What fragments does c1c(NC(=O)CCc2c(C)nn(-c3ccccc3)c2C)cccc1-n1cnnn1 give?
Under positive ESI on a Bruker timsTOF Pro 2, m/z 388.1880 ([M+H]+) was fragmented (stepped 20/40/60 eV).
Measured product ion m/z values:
118.0663 3
128.0516 3
143.0739 7
144.0818 12
169.0778 2
170.0844 3
185.1086 100
227.1187 2
360.1827 54
388.1894 3
Ion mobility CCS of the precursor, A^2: 187.2
